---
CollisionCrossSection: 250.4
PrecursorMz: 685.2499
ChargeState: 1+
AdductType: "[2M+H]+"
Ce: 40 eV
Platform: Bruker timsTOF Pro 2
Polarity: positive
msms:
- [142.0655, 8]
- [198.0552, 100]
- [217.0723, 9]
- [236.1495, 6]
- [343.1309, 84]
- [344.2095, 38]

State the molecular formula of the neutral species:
C18H18N2O5
What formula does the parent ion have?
C36H37N4O10+
Substructure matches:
carboxylic acid; amide; benzene ring; pyridine; morpholine
Give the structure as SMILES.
O=C(O)CC1COCCN1C(=O)c1ccc(Oc2cccnc2)cc1
Compound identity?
2-{4-[4-(pyridin-3-yloxy)benzoyl]morpholin-3-yl}acetic acid
